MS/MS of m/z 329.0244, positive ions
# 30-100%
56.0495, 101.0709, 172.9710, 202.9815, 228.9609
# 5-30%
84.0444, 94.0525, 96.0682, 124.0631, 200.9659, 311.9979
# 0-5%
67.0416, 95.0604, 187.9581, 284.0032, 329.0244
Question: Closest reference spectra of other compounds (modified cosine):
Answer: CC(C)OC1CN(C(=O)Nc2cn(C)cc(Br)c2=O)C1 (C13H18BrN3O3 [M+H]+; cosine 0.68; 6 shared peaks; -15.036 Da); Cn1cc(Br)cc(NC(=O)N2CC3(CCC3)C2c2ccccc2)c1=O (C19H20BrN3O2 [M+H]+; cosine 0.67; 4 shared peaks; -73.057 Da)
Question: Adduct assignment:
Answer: [M+H]+
Question: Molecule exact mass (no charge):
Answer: 328.0171
Question: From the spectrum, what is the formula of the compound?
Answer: C11H13BrN4O3
Question: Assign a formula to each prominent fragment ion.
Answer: 311.9979 C11H11BrN3O3+, 228.9609 C7H6BrN2O2+, 202.9815 C6H8BrN2O+, 172.9710 C5H6BrN2+, 124.0631 C6H8N2O+, 101.0709 C4H9N2O+, 84.0444 C4H6NO+, 56.0495 C3H6N+
Question: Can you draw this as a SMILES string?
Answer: Cn1cc(Br)cc(NC(=O)NC2(C(N)=O)CC2)c1=O
Question: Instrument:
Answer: Orbitrap ID-X
Question: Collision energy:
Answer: NCE 15/20/60 merged
